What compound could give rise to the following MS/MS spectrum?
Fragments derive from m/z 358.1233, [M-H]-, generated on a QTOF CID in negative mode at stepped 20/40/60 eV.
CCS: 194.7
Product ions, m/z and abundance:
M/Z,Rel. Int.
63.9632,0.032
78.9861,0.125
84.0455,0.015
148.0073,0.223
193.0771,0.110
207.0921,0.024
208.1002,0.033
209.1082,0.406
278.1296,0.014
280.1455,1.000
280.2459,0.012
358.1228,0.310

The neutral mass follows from [M-H]- as 358.1233 + 1.0073 = 359.1306 Da.
78 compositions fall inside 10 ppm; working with C18H21N3O3S (+0.6 ppm; RDBE 10).
Here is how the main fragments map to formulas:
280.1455 C17H18N3O-, loss of CH2O2S
209.1082 C14H13N2-, loss of C4H7NO3S
193.0771 C13H9N2-, loss of C5H11NO3S
148.0073 C4H6NO3S-, loss of C14H14N2
78.9861 CH3O2S-, loss of C17H17N3O
63.9632 O2S-, loss of C18H20N3O
Cleavage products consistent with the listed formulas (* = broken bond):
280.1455 *N(C)CC(=O)Nc1ccc(N2CCc3ccccc32)cc1
209.1082 *Nc1ccc(N2CCc3ccccc32)cc1
148.0073 *C(=O)CN(C)S(C)(=O)=O
78.9861 *S(C)(=O)=O
In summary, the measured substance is c1(N2CCc3ccccc32)ccc(NC(=O)CN(C)S(C)(=O)=O)cc1, of composition C18H21N3O3S.
